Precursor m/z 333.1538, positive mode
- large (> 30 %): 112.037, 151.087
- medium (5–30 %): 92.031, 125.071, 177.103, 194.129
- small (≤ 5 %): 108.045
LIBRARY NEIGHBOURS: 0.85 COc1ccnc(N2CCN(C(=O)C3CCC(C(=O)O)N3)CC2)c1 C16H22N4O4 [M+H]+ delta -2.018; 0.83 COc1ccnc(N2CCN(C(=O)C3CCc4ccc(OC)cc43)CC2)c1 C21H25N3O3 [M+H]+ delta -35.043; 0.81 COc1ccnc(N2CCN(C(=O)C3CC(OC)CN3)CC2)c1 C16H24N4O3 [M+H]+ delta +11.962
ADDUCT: [M+H]+
NEUTRAL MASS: 332.1460
CANDIDATE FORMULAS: C9H25N4O7P (+1.3 ppm), C14H19F3N4O2 (+1.5 ppm), C11H20F4N4O3 (-1.9 ppm), C12H24F3N2O3P (-3.4 ppm), C16H26ClFN2S (-7.2 ppm); 51 CHNOPSFCl formulas within 10 ppm
FORMULA: C14H19F3N4O2
NAME: 1-[4-(4-methoxypyridin-2-yl)piperazin-1-yl]-2-[(2,2,2-trifluoroethyl)amino]ethan-1-one
SMILES: COc1ccnc(N2CCN(C(=O)CNCC(F)(F)F)CC2)c1
INSTRUMENT: Bruker timsTOF Pro 2
COLLISION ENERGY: 40 eV
CCS: 170.7
